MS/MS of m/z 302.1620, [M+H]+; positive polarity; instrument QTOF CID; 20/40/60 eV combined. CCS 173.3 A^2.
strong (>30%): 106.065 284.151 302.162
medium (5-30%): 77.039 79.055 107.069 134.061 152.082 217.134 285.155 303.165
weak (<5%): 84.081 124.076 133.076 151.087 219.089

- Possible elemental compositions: C15H19N5O2 (+2.8 ppm), C15H27NOS2 (+4.4 ppm), C9H21F2N5O4 (-4.8 ppm), C10H20ClN9 (+5.7 ppm); 21 CHNOPSFCl formulas within 10 ppm
- Identify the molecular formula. C15H19N5O2
- What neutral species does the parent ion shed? H2O (water) to 284.151
- What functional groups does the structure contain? amide; pyridine; piperidine
- Known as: 5-[1-(5,6-dimethylpyridine-2-carbonyl)piperidin-2-yl]-2,3-dihydro-1H-1,2,4-triazol-3-one
- Connectivity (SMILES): Cc1ccc(C(=O)N2CCCCC2c2nc(=O)[nH][nH]2)nc1C
